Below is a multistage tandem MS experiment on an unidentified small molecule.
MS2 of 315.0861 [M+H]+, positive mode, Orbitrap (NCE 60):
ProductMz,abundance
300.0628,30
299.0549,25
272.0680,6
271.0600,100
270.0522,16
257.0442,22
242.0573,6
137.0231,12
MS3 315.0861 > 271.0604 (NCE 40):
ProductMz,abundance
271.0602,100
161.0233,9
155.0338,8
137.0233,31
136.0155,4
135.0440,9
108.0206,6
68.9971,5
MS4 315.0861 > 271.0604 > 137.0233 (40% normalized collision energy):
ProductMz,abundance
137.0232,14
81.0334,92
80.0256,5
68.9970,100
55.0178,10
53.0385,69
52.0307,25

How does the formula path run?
C17H15O6+ -(C2H4O)-> C15H11O5+
1. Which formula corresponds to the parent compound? C17H14O6
2. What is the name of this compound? 5,7-Dimethoxyluteolin
3. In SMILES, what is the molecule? COc1cc(OC)c2c(=O)cc(-c3ccc(O)c(O)c3)oc2c1
